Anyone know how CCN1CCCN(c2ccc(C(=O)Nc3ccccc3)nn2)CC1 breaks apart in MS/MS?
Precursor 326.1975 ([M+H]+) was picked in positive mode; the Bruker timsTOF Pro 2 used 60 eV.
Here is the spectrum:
over 30%: m/z 77.0388 92.0497
5 to 30%: m/z 65.0386 79.0293 81.0447 84.0809 86.0965 93.0447 108.0559 120.0450 134.0712 136.0874 227.0916
up to 5%: m/z 78.0339 107.0607 255.1253
Collision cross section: 185.2
